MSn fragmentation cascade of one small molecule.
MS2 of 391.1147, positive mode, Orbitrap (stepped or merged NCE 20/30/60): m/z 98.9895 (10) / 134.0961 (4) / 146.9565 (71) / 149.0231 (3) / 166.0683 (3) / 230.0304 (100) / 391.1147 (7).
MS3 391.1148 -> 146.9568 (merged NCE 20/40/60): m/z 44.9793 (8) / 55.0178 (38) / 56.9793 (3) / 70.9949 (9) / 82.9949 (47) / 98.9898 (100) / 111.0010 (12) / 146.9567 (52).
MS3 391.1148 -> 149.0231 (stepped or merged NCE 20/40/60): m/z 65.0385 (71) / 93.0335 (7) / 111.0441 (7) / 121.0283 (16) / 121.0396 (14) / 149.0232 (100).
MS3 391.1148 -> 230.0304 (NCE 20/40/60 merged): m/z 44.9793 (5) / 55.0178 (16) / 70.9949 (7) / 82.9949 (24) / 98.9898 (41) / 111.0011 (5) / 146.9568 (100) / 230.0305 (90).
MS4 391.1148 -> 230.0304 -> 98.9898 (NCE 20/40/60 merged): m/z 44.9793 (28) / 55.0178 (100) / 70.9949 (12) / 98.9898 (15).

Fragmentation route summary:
C19H23N2O3S2+ -(C15H20N2O)-> C4H3O2S2+
C19H23N2O3S2+ -(C10H11NO)-> C9H12NO2S2+
In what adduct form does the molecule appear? [M+H]+. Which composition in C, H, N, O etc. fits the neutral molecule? C19H22N2O3S2. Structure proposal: O=C(C1CCCCN1S(=O)(=O)c1cccs1)N1CCc2ccccc2C1.
